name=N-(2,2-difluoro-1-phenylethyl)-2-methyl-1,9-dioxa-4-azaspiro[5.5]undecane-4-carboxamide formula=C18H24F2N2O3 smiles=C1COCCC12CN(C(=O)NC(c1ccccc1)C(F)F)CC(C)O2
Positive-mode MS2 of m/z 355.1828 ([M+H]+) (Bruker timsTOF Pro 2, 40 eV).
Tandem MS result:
major (above 30% of base peak): 97.065, 172.134. moderate (5-30%): 154.123, 141.052, 124.112, 79.054, 67.055, 111.069, 110.097, 69.070, 91.054, 76.076, 126.128, 136.112, 95.049. minor (below 5%): 108.081.
CCS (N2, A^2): 182.5
